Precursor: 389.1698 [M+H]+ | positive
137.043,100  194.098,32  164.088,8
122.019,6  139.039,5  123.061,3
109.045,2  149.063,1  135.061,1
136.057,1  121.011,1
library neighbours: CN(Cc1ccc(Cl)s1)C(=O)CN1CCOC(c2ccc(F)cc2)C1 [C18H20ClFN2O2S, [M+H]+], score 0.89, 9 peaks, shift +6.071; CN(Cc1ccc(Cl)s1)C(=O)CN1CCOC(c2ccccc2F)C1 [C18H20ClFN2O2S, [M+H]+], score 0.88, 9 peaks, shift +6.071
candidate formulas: C21H25FN2O2S (+1.1 ppm), C13H30ClN4O5P (-4.4 ppm), C13H24ClF3N6O2 (+6.1 ppm), C15H24N4O8 (+8.0 ppm); 112 CHNOPSFCl formulas within 10 ppm
formula: C21H25FN2O2S
fragments: 194.098 C11H13FNO+, 164.088 C10H11FN+, 123.061 C8H8F+, 122.019 C7H6S+
rdbe: 10
groups: amide; tertiary amine; thioether; benzene ring; morpholine; aryl fluoride
smiles: CSc1ccc(CN(C)C(=O)CN2CCOC(c3ccc(F)cc3)C2)cc1
instrument: Bruker timsTOF Pro 2
collision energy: 40 eV
ccs: 196.7
